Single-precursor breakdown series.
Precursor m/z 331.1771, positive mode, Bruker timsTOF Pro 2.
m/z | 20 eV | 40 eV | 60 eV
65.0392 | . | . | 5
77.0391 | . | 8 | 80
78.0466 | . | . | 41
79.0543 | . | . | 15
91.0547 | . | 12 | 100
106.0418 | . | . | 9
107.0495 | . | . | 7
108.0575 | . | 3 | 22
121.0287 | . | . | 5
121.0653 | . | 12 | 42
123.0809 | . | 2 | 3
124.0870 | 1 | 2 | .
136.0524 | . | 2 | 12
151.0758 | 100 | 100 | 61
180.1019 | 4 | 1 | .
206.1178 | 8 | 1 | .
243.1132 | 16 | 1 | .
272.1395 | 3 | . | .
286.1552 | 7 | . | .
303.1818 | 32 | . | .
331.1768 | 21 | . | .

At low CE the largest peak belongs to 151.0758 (C9H11O2+); by high CE, 91.0547 (C7H7+) is largest.
Question: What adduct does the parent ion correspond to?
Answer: [M+H]+
Question: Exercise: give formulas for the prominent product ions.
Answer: 303.1818 C16H23N4O2+; 151.0758 C9H11O2+; 136.0524 C6H6N3O+; 121.0653 C8H9O+; 108.0575 C5H6N3+; 91.0547 C7H7+; 79.0543 C6H7+; 78.0466 C6H6+
Question: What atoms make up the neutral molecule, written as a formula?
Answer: C17H22N4O3
Question: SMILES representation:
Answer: COc1cc(CN2CCN(c3cnn(C)c3)C(=O)C2)cc(OC)c1
